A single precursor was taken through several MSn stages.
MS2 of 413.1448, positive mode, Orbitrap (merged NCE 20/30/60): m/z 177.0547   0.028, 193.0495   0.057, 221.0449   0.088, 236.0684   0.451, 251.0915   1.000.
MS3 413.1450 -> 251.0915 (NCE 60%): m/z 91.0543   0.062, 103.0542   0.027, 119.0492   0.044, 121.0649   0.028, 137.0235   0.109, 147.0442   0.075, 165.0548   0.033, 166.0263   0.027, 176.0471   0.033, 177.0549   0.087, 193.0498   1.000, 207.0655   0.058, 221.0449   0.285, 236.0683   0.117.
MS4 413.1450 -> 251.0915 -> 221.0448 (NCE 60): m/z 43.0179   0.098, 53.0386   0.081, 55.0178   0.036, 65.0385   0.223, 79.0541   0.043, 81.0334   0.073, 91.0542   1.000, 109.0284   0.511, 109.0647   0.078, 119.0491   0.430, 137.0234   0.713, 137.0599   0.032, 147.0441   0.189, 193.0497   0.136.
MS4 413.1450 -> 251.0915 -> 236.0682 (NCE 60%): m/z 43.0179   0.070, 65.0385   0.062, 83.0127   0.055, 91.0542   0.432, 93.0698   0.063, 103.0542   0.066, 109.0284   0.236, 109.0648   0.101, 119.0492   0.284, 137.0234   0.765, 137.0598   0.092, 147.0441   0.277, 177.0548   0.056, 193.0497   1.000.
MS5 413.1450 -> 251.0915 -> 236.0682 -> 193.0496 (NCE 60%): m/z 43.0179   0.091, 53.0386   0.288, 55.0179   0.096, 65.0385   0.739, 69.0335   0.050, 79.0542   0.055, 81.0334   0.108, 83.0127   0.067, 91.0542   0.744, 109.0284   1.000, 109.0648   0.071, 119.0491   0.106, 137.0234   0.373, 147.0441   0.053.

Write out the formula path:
C19H25O10+ -(C6H10O5)-> C13H15O5+ -(C2H6)-> C11H9O5+
C19H25O10+ -(C6H10O5)-> C13H15O5+ -(CH3)-> C12H12O5+ -(C2H3O)-> C10H9O4+
{"adduct": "[M+H]+", "formula": "C19H24O10", "smiles": "C1(O)C(Oc2c(OC)cc(C)c3c(OC)c(C)c(=O)oc23)OC(CO)C(O)C1O"}
